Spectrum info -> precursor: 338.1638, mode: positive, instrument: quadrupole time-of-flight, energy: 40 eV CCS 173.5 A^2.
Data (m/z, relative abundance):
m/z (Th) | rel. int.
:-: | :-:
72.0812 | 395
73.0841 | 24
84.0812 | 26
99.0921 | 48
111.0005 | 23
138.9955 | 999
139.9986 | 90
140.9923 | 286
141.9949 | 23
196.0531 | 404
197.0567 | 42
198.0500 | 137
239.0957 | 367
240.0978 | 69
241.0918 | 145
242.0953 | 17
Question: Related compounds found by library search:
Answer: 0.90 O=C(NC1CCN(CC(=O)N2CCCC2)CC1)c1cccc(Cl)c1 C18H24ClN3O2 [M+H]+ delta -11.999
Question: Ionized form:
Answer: [M+H]+
Question: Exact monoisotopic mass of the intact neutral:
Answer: 337.1557
Question: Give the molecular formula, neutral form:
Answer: C17H24ClN3O2
Question: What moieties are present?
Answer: amide; primary amine; benzene ring; aryl chloride
Question: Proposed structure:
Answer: CC(C)C(N)C(=O)N1CCCN(C(=O)c2ccccc2Cl)CC1
